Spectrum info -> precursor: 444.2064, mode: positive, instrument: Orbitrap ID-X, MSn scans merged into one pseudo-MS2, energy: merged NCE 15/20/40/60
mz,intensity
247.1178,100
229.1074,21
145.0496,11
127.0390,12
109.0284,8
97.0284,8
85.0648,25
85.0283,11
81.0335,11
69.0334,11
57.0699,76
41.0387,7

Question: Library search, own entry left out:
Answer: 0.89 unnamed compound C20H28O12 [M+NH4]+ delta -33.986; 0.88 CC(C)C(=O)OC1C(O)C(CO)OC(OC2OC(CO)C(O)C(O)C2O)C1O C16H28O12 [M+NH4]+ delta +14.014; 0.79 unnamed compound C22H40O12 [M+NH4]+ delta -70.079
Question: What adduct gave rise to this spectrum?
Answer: [M+NH4]+
Question: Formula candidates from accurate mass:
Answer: C13H28FN8O3PS (-0.2 ppm), C20H20F2N8O (-0.6 ppm), C18H32Cl2F4O2 (+2.4 ppm), C17H30O12 (-2.7 ppm), C11H29ClF2N8O3S (-3.3 ppm); 83 CHNOPSFCl formulas within 5 ppm
Question: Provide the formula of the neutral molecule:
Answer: C17H30O12
Question: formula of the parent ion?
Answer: C17H34NO12+
Question: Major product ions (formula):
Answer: 247.1178 C11H19O6+, 229.1074 C11H17O5+, 145.0496 C6H9O4+, 127.0390 C6H7O3+, 85.0648 C5H9O+, 85.0283 C4H5O2+, 69.0334 C4H5O+, 57.0699 C4H9+
